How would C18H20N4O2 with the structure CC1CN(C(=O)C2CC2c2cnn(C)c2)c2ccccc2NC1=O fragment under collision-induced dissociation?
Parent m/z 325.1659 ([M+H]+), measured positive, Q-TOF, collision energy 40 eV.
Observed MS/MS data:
30-100%:
94.0654 [C6H8N+],121.0764 [C7H9N2+],149.0715 [C8H9N2O+]
5-30%:
80.0501 [C5H6N+],104.0501 [C7H6N+],108.0449 [C6H6NO+],122.0605 [C7H8NO+],134.0478 [C7H6N2O+]
